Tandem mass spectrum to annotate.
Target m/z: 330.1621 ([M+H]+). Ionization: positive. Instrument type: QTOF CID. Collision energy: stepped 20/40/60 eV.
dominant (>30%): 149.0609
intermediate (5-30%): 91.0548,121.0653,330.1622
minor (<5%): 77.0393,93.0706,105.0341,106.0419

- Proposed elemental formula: C18H20FN3O2
- Output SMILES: COc1cc(C(=O)N2CCN(c3ncccc3F)CC2)ccc1C
- Putative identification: 1-(3-fluoropyridin-2-yl)-4-(3-methoxy-4-methylbenzoyl)piperazine
